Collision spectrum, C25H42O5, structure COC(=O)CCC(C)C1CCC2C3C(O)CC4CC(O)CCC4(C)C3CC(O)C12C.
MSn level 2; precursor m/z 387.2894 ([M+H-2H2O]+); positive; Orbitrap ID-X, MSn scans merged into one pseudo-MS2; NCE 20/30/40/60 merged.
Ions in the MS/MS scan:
{"mz_array": [94.040, 140.045, 105.070, 248.122, 369.279], "intensity_array": [1.00, 0.36, 0.36, 0.35, 0.31], "assignment": ["", "", "C8H9+", "", "C25H37O2+"]}
